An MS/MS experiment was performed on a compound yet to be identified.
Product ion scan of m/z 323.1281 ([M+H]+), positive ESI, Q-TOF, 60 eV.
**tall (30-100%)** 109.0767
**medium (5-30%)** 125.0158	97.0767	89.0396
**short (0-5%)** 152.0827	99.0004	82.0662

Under [M+H]+, neutral M equals 323.1281 - 1.0073 = 322.1208 Da.
Elemental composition C15H19ClN4O2 (+3.6 ppm, RDBE 8), picked from 59 formulas within 10 ppm.
Annotated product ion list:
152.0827 C7H10N3O+, loss of C8H10ClNO
125.0158 C7H6Cl+, loss of C8H14N4O2; chlorobenzyl
109.0767 C6H9N2+, loss of C9H11ClN2O2
97.0767 C5H9N2+, loss of C10H11ClN2O2
89.0396 C7H5+, loss of C8H15ClN4O2
Structural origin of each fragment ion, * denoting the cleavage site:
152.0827 *C(=O)NCc1cnn(C)c1C
125.0158 *Cc1ccc(Cl)cc1*
109.0767 *Cc1cnn(C)c1C
97.0767 *c1cnn(C)c1C
Spectrum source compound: COc1cc(Cl)ccc1CNC(=O)NCc1cnn(C)c1C, C15H19ClN4O2.
Caveat: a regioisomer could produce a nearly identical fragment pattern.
